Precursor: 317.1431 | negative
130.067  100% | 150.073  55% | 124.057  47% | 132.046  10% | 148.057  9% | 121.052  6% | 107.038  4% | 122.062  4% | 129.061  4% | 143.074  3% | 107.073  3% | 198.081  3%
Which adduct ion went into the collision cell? [M-H]-. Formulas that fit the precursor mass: C16H19FN4O2 (+3.7 ppm), C8H23FN6O4S (+5.7 ppm), C11H19F5N4O (+7.8 ppm); 36 CHNOPSFCl formulas within 10 ppm. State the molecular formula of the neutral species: C16H19FN4O2. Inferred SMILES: Cc1ccc(F)c(N2CCCC(n3cc(CCO)nn3)C2=O)c1. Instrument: Bruker timsTOF Pro 2. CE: 40 eV. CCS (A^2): 179.8.
